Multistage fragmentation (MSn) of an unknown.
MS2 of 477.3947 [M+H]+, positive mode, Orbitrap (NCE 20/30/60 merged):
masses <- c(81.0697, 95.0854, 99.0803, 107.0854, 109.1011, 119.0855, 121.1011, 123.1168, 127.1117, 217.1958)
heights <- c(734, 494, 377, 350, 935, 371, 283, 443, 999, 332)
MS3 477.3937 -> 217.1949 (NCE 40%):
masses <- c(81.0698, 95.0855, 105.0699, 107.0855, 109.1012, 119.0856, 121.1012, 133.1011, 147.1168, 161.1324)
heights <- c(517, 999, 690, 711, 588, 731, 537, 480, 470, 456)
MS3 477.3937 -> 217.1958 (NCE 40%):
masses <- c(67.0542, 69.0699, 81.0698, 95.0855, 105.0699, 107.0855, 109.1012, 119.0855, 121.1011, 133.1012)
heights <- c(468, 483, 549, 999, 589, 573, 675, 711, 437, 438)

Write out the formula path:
C30H53O4+ -(C14H28O4)-> C16H25+
C30H53O4+ -(C14H28O4)-> C16H25+
Formula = C30H52O4
Class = Lipids and lipid-like molecules > Prenol lipids > Terpene glycosides
Np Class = Terpenoids; Triterpenoids
Smiles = CC1(C)CCCC(C)(C2CCC3(C)C2C(O)CC2C4(C)CCC(O)C(C)(C)C4C(O)CC23C)O1
Name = Panaxatriol
